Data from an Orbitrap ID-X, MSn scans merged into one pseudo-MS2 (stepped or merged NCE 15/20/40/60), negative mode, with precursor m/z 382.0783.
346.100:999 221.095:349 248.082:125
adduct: [M+Cl]-
formula: C20H17N3OS
fragments: 248.082 C15H10N3O-, 221.095 C14H11N3-
rdbe: 14
smiles: Cc1ccc2nc(-c3ccc(NC(=O)Cc4cccs4)cc3)[nH]c2c1
